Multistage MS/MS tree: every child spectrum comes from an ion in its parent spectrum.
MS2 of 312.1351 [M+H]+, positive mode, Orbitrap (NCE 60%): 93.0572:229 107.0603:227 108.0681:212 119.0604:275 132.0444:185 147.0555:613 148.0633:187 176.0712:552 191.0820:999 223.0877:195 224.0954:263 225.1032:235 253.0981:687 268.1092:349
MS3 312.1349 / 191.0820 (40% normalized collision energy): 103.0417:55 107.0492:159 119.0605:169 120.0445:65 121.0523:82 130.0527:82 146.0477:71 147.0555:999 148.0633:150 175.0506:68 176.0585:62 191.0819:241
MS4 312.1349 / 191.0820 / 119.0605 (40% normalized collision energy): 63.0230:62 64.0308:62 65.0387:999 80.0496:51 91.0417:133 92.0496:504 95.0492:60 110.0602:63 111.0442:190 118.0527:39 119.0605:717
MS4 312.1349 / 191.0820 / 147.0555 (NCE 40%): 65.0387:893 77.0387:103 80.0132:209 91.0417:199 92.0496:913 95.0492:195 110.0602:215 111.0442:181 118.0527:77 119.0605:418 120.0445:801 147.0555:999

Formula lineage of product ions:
C17H18N3O3+, minus C7H7NO gives C10H11N2O2+, minus C3H4O2 gives C7H7N2+
C17H18N3O3+, minus C7H7NO gives C10H11N2O2+, minus C2H4O gives C8H7N2O+
1. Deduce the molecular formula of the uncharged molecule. C17H17N3O3
2. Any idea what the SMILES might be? COc1cc2c(cc1OC)C(c1ccc(N)cc1)=NNC(=O)C2
3. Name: CFM-2
